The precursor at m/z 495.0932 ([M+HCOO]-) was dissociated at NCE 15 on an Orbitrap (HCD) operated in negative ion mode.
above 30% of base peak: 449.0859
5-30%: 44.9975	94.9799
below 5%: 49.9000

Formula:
C20H23ClN4O2S2
Determine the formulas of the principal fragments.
449.0859 C20H22ClN4O2S2-
Give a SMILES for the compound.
O=S(=O)(c1c(C)sc(C)c1-c1cc(C)[nH]n1)N1CCN(c2cccc(Cl)c2)CC1
Putative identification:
1-(3-CHLOROPHENYL)-4-{[2,5-DIMETHYL-4-(3-METHYL-1H-PYRAZOL-5-YL)THIOPHEN-3-YL]SULFONYL}PIPERAZINE
